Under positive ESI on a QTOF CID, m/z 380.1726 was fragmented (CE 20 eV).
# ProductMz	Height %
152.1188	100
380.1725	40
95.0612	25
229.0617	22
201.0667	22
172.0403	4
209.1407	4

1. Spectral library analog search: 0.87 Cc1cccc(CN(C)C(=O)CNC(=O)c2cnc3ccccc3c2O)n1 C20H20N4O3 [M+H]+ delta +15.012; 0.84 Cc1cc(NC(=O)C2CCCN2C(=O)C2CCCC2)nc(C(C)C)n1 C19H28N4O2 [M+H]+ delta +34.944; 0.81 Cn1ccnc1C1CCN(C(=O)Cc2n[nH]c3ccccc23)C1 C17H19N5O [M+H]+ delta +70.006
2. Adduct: [M+H]+
3. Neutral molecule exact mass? 379.1644
4. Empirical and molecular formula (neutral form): C20H21N5O3
5. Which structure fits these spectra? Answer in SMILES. Cn1ccnc1CN(C(=O)CNC(=O)c1cnc2ccccc2c1O)C1CC1
